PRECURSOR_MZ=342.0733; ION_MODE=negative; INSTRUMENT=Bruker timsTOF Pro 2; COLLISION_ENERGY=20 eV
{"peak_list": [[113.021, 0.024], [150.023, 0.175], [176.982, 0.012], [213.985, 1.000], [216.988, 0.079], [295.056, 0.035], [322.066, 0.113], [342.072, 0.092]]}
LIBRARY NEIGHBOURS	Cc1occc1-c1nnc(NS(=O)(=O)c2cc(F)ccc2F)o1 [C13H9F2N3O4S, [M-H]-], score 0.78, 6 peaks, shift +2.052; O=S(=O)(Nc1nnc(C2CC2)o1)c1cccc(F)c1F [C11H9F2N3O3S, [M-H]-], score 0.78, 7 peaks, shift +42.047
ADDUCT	[M-H]-
FORMULA	C14H15F2N3O3S
PRECURSOR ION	C14H14F2N3O3S-
FRAGMENTS	322.066 C14H13FN3O3S-; 295.056 C13H12FN2O3S-
SMILES	O=S(=O)(Nc1nnc(CC2CCCC2)o1)c1c(F)cccc1F
